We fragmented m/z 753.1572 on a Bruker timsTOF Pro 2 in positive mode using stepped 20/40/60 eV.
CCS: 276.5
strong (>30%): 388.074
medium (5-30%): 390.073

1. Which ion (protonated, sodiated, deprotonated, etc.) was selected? [2M+Na]+
2. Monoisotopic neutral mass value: 365.0834
3. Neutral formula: C19H15N3O3S
